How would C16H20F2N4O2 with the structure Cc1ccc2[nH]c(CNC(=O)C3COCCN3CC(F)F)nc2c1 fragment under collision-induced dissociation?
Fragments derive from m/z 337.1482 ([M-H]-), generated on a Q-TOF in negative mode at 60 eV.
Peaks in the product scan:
HIGH, above 30% of base peak: m/z 108.0329 [C5H4N2O-], 109.0406 [C5H5N2O-], 123.0564 [C6H7N2O-], 131.0616 [C8H7N2-], 144.0694 [C9H8N2-], 160.0883 [C9H10N3-]
MID, 5-30%: m/z 97.0407 [C4H5N2O-], 157.0772
Ion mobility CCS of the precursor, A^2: 179.1
